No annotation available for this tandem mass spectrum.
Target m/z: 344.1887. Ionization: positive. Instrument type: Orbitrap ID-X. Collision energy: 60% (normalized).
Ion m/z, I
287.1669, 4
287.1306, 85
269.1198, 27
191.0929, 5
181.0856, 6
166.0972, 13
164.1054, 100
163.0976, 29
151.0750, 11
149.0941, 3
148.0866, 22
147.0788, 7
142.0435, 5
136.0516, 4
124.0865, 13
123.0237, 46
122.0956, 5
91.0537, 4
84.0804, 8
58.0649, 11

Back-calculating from [M+H]+, 344.1887 - 1.0073 yields a neutral mass of 343.1814 Da.
Got 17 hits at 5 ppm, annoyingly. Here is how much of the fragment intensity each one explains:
C10H24ClF2N9 +0.9 ppm, 59%
C15H23F2N5O2 -1.6 ppm, 70%
C18H22FN5O +1.7 ppm, 93%
C11H30N5O3PS +2.1 ppm, 61%
C10H26FN7O3S +3.6 ppm, 62%
Fragment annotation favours C18H22FN5O, with a +1.7 ppm error and RDBE of 10.
Peak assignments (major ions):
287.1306 C15H16FN4O+, loss of C3H7N
269.1198 C15H14FN4+, loss of C3H9NO
164.1054 C8H12N4+, loss of C10H11FNO
163.0976 C8H11N4+, loss of C10H12FNO
148.0866 C8H10N3+, loss of C10H13FN2O
124.0865 C6H10N3+, loss of C12H13FN2O
123.0237 C7H4FO+, loss of C11H19N5
84.0804 C5H10N+, loss of C13H13FN4O
58.0649 C3H8N+, loss of C15H15FN4O
Matched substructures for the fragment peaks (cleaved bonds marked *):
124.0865 *Nc1c(C)nc(*)nc1C
123.0237 *C(=O)c1cccc(F)c1
84.0804 *CCN(C)CC*
Compound: Cc1nc(N2CCN(C)CC2)nc(C)c1NC(=O)c1cccc(F)c1; Formula: C18H22FN5O
